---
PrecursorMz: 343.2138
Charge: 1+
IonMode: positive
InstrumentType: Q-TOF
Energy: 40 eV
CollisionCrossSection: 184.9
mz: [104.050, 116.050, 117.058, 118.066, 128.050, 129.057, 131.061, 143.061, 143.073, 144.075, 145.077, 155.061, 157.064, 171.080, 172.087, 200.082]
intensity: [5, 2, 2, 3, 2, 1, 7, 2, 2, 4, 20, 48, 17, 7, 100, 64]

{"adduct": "[M+H]+", "formula": "C19H26N4O2", "rdbe": "9", "groups": "amide, aniline nitrogen, benzene ring, piperidine, pyrazole", "smiles": "CCOCC1CCCN(C(=O)c2cccc(Nc3cnn(C)c3)c2)C1"}
